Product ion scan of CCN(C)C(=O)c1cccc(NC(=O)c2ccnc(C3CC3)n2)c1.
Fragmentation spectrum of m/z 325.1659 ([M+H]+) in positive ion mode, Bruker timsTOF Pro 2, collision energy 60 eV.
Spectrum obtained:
productMz 75.0236 y 7
productMz 90.0344 y 46
productMz 92.0504 y 56
productMz 93.0454 y 5
productMz 116.0501 y 18
productMz 117.0457 y 6
productMz 118.0295 y 33
productMz 119.0615 y 100
productMz 120.0454 y 6
productMz 128.0505 y 6
productMz 143.0611 y 8
productMz 144.0453 y 7
productMz 146.0257 y 67
productMz 147.0688 y 6
productMz 171.0565 y 12
productMz 200.0584 y 11
